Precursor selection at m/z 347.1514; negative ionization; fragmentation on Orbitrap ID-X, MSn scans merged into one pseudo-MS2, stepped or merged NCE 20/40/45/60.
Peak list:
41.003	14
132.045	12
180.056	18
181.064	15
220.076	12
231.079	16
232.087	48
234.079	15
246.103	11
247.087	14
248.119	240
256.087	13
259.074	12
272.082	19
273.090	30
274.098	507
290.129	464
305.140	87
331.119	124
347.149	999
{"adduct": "[M-H]-", "formula": "C20H20N4O2", "smiles": "CCc1c(-c2ccc(C(=O)NC)nc2)cnc(N)c1-c1ccc(O)cc1"}
